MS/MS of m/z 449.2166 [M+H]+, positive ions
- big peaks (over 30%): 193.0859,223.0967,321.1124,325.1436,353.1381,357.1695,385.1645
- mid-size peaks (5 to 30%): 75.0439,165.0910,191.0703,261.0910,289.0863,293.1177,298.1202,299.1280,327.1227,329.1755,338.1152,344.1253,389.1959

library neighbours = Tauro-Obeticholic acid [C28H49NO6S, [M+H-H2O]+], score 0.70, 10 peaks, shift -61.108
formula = C24H32O8
precursor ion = C24H33O8+
class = Organooxygen compounds
np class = Shikimates and Phenylpropanoids > Lignans > Neolignans
groups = ketone; methoxy
smiles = C=CCC12C=C(OC)C(=O)C(OC)(OC)C1C1C(C=CC)=CC2(OC)C(=O)C1(OC)OC
name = Isoasatone A
reported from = Asarum splendens, Asarum fauriei, Asarum chingchengense
instrument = Orbitrap ID-X
collision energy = NCE 15%
